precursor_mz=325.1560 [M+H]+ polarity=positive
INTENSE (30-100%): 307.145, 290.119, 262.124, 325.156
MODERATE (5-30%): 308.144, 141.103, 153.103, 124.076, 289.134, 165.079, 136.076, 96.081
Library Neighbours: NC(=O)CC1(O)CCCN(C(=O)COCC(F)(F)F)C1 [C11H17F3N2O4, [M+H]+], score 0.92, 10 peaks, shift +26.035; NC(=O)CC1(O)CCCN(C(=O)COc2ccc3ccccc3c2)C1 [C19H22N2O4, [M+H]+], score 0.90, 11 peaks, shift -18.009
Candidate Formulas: C16H21FN2O4 (+0.6 ppm), C12H26ClN4O2P (+1.6 ppm), C12H20N8OS (+2.0 ppm), C11H22ClFN6O2 (+3.2 ppm), C9H18F2N8O3 (+5.3 ppm); 41 CHNOPSFCl formulas within 10 ppm
Formula: C16H21FN2O4
Fragments: 307.145 C16H20FN2O3+; 290.119 C16H17FNO3+; 262.124 C15H17FNO2+; 141.103 C7H13N2O+; 124.076 C7H10NO+
Neutral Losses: H2O (water) to 307.145
Smiles: Cc1ccc(F)c(OCC(=O)N2CCCC(O)(CC(N)=O)C2)c1
Instrument: Bruker timsTOF Pro 2
Collision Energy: 20 eV
Ccs: 173.5
